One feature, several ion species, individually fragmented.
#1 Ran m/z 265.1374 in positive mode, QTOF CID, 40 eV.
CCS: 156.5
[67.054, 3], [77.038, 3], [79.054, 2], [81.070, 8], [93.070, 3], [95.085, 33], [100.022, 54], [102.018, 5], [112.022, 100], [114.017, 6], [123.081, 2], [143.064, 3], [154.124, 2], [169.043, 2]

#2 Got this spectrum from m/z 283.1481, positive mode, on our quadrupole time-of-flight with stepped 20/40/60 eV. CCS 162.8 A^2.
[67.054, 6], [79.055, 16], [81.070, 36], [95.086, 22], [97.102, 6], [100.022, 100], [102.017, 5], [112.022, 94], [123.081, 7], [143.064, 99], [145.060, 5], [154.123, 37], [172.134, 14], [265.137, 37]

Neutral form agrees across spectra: 282.1407 from 265.1374 as [M+H-H2O]+; 282.1408 from 283.1481 as [M+H]+.
1. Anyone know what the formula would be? C14H22N2O2S
2. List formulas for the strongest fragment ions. from the [M+H]+ precursor, 265.137 C14H21N2OS+, 154.123 C9H16NO+, 143.064 C6H11N2S+, 112.022 C5H6NS+, 100.022 C4H6NS+
3. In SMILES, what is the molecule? CN(CCc1nccs1)C(=O)CC1CCCCC1O
